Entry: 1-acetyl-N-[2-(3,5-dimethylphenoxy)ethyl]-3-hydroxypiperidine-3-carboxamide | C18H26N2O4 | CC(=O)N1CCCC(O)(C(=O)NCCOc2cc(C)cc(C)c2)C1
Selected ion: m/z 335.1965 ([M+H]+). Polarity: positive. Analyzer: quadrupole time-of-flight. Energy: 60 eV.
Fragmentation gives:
peak_mz:72.045 | int:0.03 | ann:C3H6NO+ / peak_mz:80.050 | int:0.03 | ann:C5H6N+ / peak_mz:82.065 | int:0.17 | ann:C5H8N+ / peak_mz:84.081 | int:0.20 | ann:C5H10N+ / peak_mz:98.061 | int:0.28 | ann:C5H8NO+ / peak_mz:100.076 | int:1.00 | ann:C5H10NO+ / peak_mz:105.071 | int:0.07 | ann:C8H9+ / peak_mz:110.061 | int:0.51 | ann:C6H8NO+ / peak_mz:123.081 | int:0.13 | ann:C8H11O+ / peak_mz:142.087 | int:0.09 | ann:C7H12NO2+ / peak_mz:153.103 | int:0.22 | ann:C8H13N2O+
Collision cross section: 176.7
